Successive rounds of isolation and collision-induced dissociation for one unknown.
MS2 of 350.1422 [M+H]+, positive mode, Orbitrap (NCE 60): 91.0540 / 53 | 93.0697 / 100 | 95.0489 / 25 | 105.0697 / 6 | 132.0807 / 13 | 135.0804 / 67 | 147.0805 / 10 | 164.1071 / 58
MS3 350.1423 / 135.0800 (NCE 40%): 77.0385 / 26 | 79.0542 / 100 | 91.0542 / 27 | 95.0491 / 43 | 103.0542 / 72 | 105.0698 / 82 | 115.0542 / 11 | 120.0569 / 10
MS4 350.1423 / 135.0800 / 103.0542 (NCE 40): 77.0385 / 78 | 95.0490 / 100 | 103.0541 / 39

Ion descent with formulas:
C18H24NO4S+, minus C9H13NO3S gives C9H11O+, minus CH4O gives C8H7+
{"formula": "C18H23NO4S", "smiles": "COc1cccc2c1CCN(C(=O)C1CC13CCS(=O)(=O)CC3)C2"}
